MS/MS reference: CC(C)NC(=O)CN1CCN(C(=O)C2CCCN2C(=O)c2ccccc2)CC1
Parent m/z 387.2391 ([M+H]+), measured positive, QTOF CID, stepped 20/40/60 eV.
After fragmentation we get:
105.034: 100.0 "C7H5O+", 174.092: 57.1 "C11H12NO+", 202.087: 49.8 "C12H12NO2+", 387.240: 25.4 "C21H31N4O3+", 77.039: 10.7 "C6H5+", 186.161: 2.2 "C9H20N3O+"
